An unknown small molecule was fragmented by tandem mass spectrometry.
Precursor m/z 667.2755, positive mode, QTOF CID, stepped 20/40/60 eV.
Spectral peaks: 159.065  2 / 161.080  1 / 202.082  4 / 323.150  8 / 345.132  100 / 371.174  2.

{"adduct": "[2M+Na]+", "neutral_mass": "322.1430", "precursor_ion": "C36H36N8NaO4+", "fragments": "345.132 C18H18N4NaO2+", "formula": "C18H18N4O2", "rdbe": "12", "groups": "amide, benzene ring", "smiles": "O=C(COc1ccc2ccccc2c1)NCc1nncn1C1CC1"}
